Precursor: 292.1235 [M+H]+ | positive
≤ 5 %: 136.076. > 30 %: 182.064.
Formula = C13H17N5OS
Fragments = 182.064 C9H12NOS+
Name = 2-{[(1-cyclopropyl-1H-1,2,3,4-tetrazol-5-yl)sulfanyl]methyl}-4-methoxy-3,5-dimethylpyridine
Smiles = COc1c(C)cnc(CSc2nnnn2C2CC2)c1C
Instrument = Bruker timsTOF Pro 2
Collision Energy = 20 eV
Ccs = 167.4
